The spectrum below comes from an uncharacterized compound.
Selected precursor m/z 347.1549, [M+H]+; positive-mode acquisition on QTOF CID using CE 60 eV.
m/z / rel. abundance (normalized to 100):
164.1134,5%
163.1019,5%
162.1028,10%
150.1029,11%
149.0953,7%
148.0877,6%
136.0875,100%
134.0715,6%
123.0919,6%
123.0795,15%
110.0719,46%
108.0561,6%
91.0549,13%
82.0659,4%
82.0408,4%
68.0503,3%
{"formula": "C17H22N4O2S", "smiles": "S(=O)(=O)(c1cccc(C)c1)N1CCCC(c2nnc3n2CCC3)C1"}
